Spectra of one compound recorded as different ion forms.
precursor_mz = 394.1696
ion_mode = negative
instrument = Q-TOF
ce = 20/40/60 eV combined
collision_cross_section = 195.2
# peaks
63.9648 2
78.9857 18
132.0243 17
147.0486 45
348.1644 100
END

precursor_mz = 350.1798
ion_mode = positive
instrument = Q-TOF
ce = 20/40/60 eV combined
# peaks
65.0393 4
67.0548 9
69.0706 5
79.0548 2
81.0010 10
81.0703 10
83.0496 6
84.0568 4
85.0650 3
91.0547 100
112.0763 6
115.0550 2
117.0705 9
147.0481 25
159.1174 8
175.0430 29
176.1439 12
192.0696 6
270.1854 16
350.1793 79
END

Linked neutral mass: 349.1714 from 394.1696 as [M+HCOO]-; 349.1725 from 350.1798 as [M+H]+
{"formula": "C19H27NO3S", "fragments": "from the [M+H]+ precursor, 270.1854 C18H24NO+; 176.1439 C12H18N+; 175.0430 C7H11O3S+; 147.0481 C6H11O2S+; 91.0547 C7H7+", "smiles": "CS(=O)(=O)CC1(CC(=O)NCC2(Cc3ccccc3)CCC2)CC1"}
